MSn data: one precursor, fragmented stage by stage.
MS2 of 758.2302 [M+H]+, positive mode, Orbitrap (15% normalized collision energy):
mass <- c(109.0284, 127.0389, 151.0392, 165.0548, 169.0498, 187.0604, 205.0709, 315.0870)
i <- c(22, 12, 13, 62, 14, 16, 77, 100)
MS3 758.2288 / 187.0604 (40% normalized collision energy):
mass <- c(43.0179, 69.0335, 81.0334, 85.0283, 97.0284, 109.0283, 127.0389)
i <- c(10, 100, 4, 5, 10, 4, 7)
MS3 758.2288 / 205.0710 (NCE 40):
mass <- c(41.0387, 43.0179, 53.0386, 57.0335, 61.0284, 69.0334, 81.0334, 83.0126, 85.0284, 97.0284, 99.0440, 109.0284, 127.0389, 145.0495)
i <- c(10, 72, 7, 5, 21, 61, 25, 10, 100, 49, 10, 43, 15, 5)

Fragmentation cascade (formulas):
C36H40NO17+, minus C28H29NO12 gives C8H11O5+
C36H40NO17+, minus C28H27NO11 gives C8H13O6+
{"formula": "C36H39NO17", "class": "Tannins / Hydrolyzable tannins", "smiles": "COc1cc(C)c(C(=O)Oc2cc(C)c(C(=O)Oc3cc(C)c(C(=O)NC(C)C(=O)O)c(O)c3)c(OC3OC(CO)C(O)C(O)C3OC(C)=O)c2)c(O)c1", "name": "Amidepsine I"}
